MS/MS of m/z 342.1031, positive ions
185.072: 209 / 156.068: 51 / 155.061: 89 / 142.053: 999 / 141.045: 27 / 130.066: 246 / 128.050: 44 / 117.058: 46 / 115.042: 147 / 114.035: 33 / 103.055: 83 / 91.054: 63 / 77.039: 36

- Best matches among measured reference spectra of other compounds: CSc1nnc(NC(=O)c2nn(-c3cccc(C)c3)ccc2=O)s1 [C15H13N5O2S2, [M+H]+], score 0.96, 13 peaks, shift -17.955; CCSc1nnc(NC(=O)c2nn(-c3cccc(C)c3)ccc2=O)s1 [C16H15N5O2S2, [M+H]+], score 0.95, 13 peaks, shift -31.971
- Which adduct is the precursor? [M+H]+
- What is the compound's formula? C16H15N5O2S
- Give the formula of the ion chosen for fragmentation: C16H16N5O2S+
- Major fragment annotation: 185.072 C11H9N2O+, 156.068 C10H8N2+, 155.061 C10H7N2+, 142.053 C9H6N2+, 91.054 C7H7+, 77.039 C6H5+
- Assigned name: N-(5-ethyl-1,3,4-thiadiazol-2-yl)-1-(3-methylphenyl)-4-oxo-1,4-dihydropyridazine-3-carboxamide
- Structure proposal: CCc1nnc(NC(=O)c2nn(-c3cccc(C)c3)ccc2=O)s1
- Instrument: Bruker timsTOF Pro 2
- Energy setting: 60 eV
- Collision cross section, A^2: 182.5
